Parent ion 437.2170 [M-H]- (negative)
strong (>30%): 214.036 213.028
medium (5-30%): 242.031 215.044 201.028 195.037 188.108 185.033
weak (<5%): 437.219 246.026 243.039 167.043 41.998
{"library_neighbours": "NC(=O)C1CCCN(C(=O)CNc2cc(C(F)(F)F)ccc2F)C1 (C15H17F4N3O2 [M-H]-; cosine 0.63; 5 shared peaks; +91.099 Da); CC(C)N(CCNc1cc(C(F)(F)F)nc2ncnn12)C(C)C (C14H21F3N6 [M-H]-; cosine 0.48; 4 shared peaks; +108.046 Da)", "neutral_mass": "438.2243", "formula": "C22H29F3N4O2", "fragments": "215.044 C9H6F3N2O-; 214.036 C9H5F3N2O-; 213.028 C9H4F3N2O-; 201.028 C8H4F3N2O-; 195.037 C9H5F2N2O-", "smiles": "N1(C)CCC2(CCCN(C(C)C(=O)N3CC(=O)Nc4cc(C(F)(F)F)ccc43)C2)CC1", "instrument": "Orbitrap ID-X", "collision_energy": "60% (normalized)"}
